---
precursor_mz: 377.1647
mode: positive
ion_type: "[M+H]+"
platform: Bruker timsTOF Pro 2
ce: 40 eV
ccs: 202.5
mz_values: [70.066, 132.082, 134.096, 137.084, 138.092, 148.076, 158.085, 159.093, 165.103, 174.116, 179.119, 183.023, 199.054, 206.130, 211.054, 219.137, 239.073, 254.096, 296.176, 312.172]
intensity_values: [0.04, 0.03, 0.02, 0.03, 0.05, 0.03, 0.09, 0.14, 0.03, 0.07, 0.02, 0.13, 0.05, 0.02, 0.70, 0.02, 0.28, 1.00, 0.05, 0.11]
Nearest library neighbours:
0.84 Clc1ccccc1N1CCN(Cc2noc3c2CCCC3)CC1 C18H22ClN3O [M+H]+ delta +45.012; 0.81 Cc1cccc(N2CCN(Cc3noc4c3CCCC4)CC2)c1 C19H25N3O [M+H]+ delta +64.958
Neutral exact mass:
376.1569
Formula:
C18H24N4O3S
Rings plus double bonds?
9
Output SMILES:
NS(=O)(=O)c1ccc(N2CCN(Cc3noc4c3CCCC4)CC2)cc1
